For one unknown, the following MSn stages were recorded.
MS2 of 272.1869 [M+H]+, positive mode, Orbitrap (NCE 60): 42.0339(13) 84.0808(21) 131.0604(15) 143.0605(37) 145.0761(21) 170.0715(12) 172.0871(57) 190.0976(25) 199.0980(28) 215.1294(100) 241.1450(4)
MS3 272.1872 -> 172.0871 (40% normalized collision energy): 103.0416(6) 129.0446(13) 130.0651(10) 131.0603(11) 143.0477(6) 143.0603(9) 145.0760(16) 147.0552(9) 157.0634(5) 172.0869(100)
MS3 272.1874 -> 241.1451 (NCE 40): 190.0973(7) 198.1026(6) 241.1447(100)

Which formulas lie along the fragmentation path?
C15H22N5+ -(C5H12N2)-> C10H10N3+
C15H22N5+ -(CH5N)-> C14H17N4+
Formula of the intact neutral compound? C15H21N5. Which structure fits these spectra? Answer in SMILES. CN1CCN(c2nc(N(C)C)c3ccccc3n2)CC1.
